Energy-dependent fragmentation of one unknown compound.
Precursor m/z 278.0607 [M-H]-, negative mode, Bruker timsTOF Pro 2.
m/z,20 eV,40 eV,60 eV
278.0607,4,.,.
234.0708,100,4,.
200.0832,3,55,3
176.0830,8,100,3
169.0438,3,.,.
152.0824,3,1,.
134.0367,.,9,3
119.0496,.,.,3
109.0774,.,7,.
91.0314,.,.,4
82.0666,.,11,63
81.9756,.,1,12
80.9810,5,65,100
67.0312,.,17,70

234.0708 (C11H12N3OS-) is most intense at low collision energy but is overtaken by 80.9810 (C4HS-) at high collision energy.
FRAGMENTS: 234.0708 C11H12N3OS-; 80.9810 C4HS-; 67.0312 C3H3N2-
FORMULA: C12H13N3O3S
SMILES: CCCn1nccc1C(=O)Nc1cc(C(=O)O)cs1
